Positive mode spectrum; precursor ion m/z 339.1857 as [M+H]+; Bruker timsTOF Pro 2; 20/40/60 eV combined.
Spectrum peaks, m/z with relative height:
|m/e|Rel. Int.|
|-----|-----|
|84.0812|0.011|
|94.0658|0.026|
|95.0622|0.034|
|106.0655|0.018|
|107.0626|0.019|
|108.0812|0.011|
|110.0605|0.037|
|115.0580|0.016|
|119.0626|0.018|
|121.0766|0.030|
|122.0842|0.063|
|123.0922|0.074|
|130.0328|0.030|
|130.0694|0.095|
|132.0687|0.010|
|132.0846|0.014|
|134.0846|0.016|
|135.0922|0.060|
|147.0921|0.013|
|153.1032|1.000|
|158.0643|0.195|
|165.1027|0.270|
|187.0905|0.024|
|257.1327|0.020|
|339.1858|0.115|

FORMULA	C16H26N4O2S
SMILES	CSC1CCN(C(=O)NCC2CCOC2c2ccnn2C)CC1
